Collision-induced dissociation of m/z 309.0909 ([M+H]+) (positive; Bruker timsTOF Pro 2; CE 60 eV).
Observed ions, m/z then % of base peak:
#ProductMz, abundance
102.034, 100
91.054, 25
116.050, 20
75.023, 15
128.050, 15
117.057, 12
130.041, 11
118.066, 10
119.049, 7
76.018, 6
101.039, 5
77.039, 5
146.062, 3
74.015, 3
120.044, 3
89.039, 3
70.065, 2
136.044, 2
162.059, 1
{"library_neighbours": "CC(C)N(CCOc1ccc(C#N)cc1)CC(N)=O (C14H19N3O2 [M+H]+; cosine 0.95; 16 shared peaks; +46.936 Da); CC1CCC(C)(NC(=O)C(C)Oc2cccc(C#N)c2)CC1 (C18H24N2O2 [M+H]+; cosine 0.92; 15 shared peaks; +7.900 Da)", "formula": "C14H16N2O4S", "groups": "amide, sulfone, nitrile, benzene ring", "smiles": "CC(Oc1ccc(C#N)cc1)C(=O)N1CCS(=O)(=O)CC1"}
